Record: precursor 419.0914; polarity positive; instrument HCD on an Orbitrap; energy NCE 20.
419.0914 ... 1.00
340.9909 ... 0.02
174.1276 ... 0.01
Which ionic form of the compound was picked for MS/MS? [M+H]+. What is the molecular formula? C20H22N2O2S3. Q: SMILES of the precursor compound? Cc1csc(-c2csc(S(=O)(=O)N3CCC(Cc4ccccc4)CC3)c2)n1. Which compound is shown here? 4-BENZYL-1-{[4-(4-METHYL-1,3-THIAZOL-2-YL)THIOPHEN-2-YL]SULFONYL}PIPERIDINE.
